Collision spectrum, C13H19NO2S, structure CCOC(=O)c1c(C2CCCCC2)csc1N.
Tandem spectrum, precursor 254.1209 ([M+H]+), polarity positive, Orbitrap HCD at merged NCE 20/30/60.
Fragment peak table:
- 30-100%: 55.054 [C4H7+],126.001 [C5H4NOS+],254.121 [C13H20NO2S+]
- 5-30%: 83.086 [C6H11+],172.043 [C7H10NO2S+],208.079 [C11H14NOS+]
- 0-5%: 81.070 [C6H9+],98.006 [C4H4NS+],100.022 [C4H6NS+],112.022 [C5H6NS+],144.012 [C5H6NO2S+],226.090 [C11H16NO2S+]
